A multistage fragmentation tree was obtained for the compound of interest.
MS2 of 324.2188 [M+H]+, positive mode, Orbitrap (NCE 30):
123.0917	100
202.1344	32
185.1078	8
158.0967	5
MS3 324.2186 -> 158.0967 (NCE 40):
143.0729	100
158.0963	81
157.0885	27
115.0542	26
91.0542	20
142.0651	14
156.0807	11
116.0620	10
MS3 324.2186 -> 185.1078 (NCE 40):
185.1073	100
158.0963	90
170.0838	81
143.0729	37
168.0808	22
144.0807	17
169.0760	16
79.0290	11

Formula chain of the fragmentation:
C19H26N5+ -(C7H13N3)-> C12H13N2+
Provide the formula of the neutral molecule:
C19H25N5
Deduced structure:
Cc1ccc(C)c(-n2ncc(NC(C)c3cc(C)n(C)n3)c2C)c1
